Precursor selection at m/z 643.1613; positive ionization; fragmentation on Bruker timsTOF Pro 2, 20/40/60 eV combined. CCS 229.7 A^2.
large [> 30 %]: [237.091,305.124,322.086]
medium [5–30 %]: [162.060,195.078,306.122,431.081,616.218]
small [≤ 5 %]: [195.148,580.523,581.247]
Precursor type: [2M+H]+
What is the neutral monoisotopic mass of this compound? 321.0783
Suggest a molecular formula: C14H15N3O4S
Major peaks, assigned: 162.060 C6H12NO2S+
Enter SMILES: O=C(c1cc(-c2ccco2)[nH]n1)N1CC2CCS(=O)(=O)C2C1
